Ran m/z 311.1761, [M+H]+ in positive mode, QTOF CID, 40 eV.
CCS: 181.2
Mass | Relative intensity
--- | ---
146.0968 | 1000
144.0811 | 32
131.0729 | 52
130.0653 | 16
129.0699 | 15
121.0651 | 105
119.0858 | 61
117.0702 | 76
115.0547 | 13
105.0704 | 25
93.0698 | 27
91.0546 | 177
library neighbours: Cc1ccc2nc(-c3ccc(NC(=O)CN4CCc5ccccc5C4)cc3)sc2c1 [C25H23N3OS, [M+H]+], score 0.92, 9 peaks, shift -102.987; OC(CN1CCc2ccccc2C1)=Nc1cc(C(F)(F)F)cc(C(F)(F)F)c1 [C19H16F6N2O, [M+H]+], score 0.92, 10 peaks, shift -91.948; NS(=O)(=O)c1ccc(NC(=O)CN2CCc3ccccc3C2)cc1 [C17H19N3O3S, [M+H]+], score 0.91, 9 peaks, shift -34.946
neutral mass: 310.1681
candidate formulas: C14H25F3N2S (-0.7 ppm), C19H22N2O2 (+2.2 ppm), C9H23FN8OS (-3.7 ppm), C12H19FN8O (+7.2 ppm); 25 CHNOPSFCl formulas within 10 ppm
formula: C19H22N2O2
fragments: 146.0968 C10H12N+; 121.0651 C8H9O+; 119.0858 C9H11+; 117.0702 C9H9+; 91.0546 C7H7+
diagnostic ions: 91.0546 = benzyl/tropylium
name: N-[(2-methoxyphenyl)methyl]-2-(1,2,3,4-tetrahydroisoquinolin-2-yl)acetamide
smiles: COc1ccccc1CNC(=O)CN1CCc2ccccc2C1
